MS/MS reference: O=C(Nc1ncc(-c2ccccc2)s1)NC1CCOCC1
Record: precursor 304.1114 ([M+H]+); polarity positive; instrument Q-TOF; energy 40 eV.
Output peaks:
  91.0545; 9
  135.0268; 24
  150.0377; 8
  177.0487; 100 = C9H9N2S+
  179.0448; 5
  203.0278; 8 = C10H7N2OS+
